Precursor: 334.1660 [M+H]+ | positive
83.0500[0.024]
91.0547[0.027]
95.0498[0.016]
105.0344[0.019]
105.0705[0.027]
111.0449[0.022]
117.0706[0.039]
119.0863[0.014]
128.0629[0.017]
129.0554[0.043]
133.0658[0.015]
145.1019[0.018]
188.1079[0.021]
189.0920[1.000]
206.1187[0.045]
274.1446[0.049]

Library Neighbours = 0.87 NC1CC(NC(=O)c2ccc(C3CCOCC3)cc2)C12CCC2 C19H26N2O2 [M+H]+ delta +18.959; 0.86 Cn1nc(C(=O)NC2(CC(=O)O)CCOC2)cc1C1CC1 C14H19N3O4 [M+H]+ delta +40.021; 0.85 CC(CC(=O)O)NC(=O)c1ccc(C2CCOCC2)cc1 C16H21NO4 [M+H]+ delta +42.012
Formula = C18H23NO5
Neutral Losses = C2H4O2 (acetic acid) to 274.1446
Smiles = O=C(O)CC1(NC(=O)c2ccc(C3CCOCC3)cc2)CCOC1
Instrument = Bruker timsTOF Pro 2
Collision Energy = 40 eV
Ccs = 184.8
